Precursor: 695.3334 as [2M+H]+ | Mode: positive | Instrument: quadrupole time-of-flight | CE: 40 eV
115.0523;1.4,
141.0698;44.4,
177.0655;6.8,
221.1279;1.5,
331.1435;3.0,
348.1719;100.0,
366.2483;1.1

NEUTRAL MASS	347.1634
FORMULA	C21H21N3O2
FRAGMENTS	348.1719 C21H22N3O2+, 177.0655 C9H9N2O2+, 141.0698 C11H9+
NAME	4-[(carbamoylamino)methyl]-N-methyl-N-[(naphthalen-2-yl)methyl]benzamide
SMILES	CN(Cc1ccc2ccccc2c1)C(=O)c1ccc(CNC(N)=O)cc1
